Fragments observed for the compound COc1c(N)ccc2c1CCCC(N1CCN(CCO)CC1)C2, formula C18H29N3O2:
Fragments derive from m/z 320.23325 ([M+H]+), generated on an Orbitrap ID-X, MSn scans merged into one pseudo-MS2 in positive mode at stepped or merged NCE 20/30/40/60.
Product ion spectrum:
91.05416	36
115.05418	24
118.06504	29
143.07292	18
144.08074	38
146.05998	49
158.09641	29
159.10426	29
160.07566	20
161.08350	15
175.09921	17
190.12259	100
